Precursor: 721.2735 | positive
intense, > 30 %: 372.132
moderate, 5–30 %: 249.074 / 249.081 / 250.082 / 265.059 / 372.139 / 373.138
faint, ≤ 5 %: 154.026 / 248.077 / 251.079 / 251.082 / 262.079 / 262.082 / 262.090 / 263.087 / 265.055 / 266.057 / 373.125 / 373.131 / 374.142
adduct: [2M+Na]+
formula: C20H19N3O3
smiles: c1cccc(CNC(=O)c2ccccc2OCc2nc(C3CC3)no2)c1
instrument: Bruker timsTOF Pro 2
collision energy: 60 eV
ccs: 257.9
